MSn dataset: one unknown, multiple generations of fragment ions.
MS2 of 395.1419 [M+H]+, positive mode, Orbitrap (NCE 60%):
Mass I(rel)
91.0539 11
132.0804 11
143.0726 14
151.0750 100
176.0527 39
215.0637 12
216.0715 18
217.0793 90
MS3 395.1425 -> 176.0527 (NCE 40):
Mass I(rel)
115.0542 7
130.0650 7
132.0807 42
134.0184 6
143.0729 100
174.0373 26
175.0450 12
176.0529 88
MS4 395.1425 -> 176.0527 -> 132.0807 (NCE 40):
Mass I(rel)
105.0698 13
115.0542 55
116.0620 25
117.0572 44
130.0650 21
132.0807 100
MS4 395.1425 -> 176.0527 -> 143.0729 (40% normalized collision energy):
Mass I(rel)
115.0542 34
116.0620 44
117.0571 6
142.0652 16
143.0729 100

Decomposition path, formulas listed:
C22H23N2O3S+ -(C12H13NO3)-> C10H10NS+ -(CS)-> C9H10N+
C22H23N2O3S+ -(C12H13NO3)-> C10H10NS+ -(HS)-> C10H9N+
- Give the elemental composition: C22H22N2O3S
- Please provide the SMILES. COc1cc(CC(=O)N2CCc3cc(-c4csc(C)n4)ccc32)cc(OC)c1
- Name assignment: 2-(3,5-DIMETHOXYPHENYL)-1-[5-(2-METHYL-1,3-THIAZOL-4-YL)-2,3-DIHYDRO-1H-INDOL-1-YL]ETHAN-1-ONE
